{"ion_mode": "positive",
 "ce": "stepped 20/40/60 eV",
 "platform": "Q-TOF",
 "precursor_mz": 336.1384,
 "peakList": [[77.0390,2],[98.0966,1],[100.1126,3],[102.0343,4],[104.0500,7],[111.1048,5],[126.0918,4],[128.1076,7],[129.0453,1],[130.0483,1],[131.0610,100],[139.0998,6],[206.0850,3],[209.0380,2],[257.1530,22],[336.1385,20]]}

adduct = [M+H]+
formula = C16H21N3O3S
smiles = C1CN(C(=O)CN(c2cccc(C#N)c2)S(C)(=O)=O)CCC1C
